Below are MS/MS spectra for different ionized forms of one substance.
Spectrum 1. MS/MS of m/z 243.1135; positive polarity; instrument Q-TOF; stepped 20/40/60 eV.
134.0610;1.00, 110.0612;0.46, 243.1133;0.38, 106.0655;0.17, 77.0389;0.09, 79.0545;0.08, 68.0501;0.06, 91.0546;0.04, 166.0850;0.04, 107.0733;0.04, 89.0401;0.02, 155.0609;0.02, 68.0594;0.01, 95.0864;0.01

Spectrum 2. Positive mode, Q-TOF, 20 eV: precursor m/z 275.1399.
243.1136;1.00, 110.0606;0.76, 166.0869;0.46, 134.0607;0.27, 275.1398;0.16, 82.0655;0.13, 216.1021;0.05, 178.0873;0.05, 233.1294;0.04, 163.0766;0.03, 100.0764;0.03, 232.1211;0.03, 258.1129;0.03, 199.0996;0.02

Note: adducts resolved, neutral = 274.1324 from 243.1135 as [M+H-CH3OH]+, 274.1326 from 275.1399 as [M+H]+.
Formula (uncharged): C15H18N2O3. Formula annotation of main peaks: from the [M+H-CH3OH]+ precursor, 134.0610 C8H8NO+; 110.0612 C6H8NO+; 106.0655 C7H8N+; 77.0389 C6H5+; 68.0501 C4H6N+. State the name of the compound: methyl 4-{[(3,5-dimethyl-1,2-oxazol-4-yl)methyl]amino}-3-methylbenzoate. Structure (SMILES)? COC(=O)c1ccc(NCc2c(C)noc2C)c(C)c1.
